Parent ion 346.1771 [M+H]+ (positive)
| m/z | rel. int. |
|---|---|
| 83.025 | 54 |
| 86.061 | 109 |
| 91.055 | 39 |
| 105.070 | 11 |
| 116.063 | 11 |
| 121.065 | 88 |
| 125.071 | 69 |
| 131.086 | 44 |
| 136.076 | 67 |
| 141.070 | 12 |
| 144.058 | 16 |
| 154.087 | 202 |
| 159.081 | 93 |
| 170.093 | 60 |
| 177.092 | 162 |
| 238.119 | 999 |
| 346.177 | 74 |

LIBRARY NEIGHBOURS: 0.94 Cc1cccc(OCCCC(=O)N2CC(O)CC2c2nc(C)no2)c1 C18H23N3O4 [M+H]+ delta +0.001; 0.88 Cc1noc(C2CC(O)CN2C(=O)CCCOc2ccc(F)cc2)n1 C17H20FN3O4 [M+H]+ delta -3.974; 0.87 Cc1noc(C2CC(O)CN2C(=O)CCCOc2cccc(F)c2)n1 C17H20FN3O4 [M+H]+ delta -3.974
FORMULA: C18H23N3O4
FRAGMENTS: 238.119 C11H16N3O3+, 177.092 C11H13O2+, 159.081 C11H11O+, 154.087 C8H12NO2+, 86.061 C4H8NO+
NAME: 1-[(2R,4R)-4-hydroxy-2-(3-methyl-1,2,4-oxadiazol-5-yl)pyrrolidin-1-yl]-4-(2-methylphenoxy)butan-1-one
SMILES: Cc1noc(C2CC(O)CN2C(=O)CCCOc2ccccc2C)n1
INSTRUMENT: Bruker timsTOF Pro 2
COLLISION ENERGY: stepped 20/40/60 eV
CCS: 182.9
